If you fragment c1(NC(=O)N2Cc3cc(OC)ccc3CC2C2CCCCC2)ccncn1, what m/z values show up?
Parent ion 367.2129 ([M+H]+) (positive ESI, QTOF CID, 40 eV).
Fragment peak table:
BIG PEAKS [above 30% of base peak] at m/z 176.072 [C10H10NO2+].
MID-SIZE PEAKS [5-30%] at m/z 122.036 [C5H4N3O+], 135.081 [C9H11O+], 147.081 [C10H11O+], 148.079, 161.097 [C11H13O+].
SMALL PEAKS [below 5%] at m/z 149.060.
CCS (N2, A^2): 200.3
